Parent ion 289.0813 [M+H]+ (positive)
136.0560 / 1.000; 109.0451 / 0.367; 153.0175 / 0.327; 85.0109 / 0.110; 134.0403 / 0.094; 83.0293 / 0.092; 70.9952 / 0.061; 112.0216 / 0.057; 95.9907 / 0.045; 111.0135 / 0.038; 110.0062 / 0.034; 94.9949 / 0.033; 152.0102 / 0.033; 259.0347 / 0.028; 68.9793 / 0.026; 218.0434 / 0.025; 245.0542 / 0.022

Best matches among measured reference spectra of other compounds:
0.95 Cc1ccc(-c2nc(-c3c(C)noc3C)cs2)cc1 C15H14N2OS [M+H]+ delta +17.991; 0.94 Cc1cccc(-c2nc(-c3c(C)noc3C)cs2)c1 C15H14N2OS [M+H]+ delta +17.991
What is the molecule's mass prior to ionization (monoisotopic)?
288.0733
Formulas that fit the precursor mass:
C17H17ClS (+0.3 ppm), C9H13ClN6O3 (+0.9 ppm), C15H13FN2OS (+2.6 ppm), C10H8N8O3 (+7.2 ppm); 48 CHNOPSFCl formulas within 10 ppm
Predicted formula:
C15H13FN2OS
Enter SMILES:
Cc1cc(-c2nc(-c3c(C)noc3C)cs2)ccc1F
What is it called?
4-[2-(4-fluoro-3-methylphenyl)-1,3-thiazol-4-yl]-3,5-dimethyl-1,2-oxazole
Which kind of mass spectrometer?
Bruker timsTOF Pro 2
CE:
60 eV
Collision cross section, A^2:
167.2
